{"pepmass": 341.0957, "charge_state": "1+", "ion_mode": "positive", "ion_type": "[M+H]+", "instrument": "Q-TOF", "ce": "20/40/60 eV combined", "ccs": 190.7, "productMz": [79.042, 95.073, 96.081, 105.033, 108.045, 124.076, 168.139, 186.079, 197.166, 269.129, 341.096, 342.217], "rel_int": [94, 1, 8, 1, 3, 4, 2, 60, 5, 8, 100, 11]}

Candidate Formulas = C18H16N2O3S (+0.8 ppm), C15H17FN2O4S (-2.6 ppm), C15H17ClF4O2 (+9.1 ppm); 96 CHNOPSFCl formulas within 10 ppm
Formula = C18H16N2O3S
Precursor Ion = C18H17N2O3S+
Name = 3-methyl-N-[4-(pyridin-4-yloxy)phenyl]benzene-1-sulfonamide
Smiles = Cc1cccc(S(=O)(=O)Nc2ccc(Oc3ccncc3)cc2)c1
